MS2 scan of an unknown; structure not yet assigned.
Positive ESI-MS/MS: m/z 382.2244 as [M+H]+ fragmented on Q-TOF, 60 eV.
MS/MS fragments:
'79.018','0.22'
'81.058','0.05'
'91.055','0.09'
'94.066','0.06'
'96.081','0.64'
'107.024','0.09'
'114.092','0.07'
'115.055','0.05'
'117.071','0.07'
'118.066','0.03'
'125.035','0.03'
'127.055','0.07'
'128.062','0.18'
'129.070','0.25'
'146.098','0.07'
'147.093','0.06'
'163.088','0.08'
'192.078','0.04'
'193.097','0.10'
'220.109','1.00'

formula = C21H27N5O2
groups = amide; primary amine; secondary amine; benzene ring; piperidine; pyrrolidine; pyrazole
smiles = NC1CN(C(=O)c2cc3n(n2)CC2(CCNCC2)OC3)CC1c1ccccc1
